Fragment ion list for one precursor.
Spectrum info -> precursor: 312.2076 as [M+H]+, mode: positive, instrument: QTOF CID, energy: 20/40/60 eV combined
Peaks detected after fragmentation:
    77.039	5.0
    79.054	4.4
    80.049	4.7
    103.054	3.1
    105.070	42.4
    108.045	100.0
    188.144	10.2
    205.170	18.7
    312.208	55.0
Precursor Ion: C19H26N3O+
Diagnostic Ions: 77.039 = phenyl
Formula: C19H25N3O
Rdbe: 9
Smiles: Cc1ccccc1CN1CCC(NC(=O)c2cc[nH]c2C)CC1
Name: 2-methyl-N-{1-[(2-methylphenyl)methyl]piperidin-4-yl}-1H-pyrrole-3-carboxamide
